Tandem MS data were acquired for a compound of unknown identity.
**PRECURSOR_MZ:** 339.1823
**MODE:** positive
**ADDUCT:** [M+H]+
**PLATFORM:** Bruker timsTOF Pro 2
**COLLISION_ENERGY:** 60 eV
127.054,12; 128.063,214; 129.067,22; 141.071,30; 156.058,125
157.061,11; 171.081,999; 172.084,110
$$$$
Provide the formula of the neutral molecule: C19H22N4O2
SMILES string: COc1ccc2cccc(CC(=O)NC(C)CCn3cncn3)c2c1
